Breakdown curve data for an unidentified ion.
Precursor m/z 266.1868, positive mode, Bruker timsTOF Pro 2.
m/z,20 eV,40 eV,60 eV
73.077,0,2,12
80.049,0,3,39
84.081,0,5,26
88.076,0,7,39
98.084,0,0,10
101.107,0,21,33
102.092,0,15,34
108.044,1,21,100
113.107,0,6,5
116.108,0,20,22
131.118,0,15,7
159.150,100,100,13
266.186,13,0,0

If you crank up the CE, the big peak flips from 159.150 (C8H19N2O+) to 108.044 (C6H6NO+).
Precursor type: [M+H]+
Key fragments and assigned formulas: 159.150 C8H19N2O+, 131.118 C6H15N2O+, 116.108 C6H14NO+, 108.044 C6H6NO+, 102.092 C5H12NO+, 101.107 C5H13N2+, 88.076 C4H10NO+, 84.081 C5H10N+
Q: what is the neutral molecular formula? C14H23N3O2
Candidate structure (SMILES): Cc1cc[nH]c1C(=O)N1CCCN(C(C)CO)CC1
